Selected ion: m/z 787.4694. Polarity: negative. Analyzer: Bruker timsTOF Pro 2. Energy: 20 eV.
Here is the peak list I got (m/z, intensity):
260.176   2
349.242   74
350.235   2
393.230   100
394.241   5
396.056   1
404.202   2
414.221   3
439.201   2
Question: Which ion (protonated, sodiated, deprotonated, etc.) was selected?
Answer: [2M-H]-
Question: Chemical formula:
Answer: C20H31FN4O3
Question: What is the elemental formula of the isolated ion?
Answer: C40H61F2N8O6-
Question: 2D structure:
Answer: CN(CC1CC(F)CN1Cc1nccn1C)C(=O)C1(C(=O)O)CCCCCC1
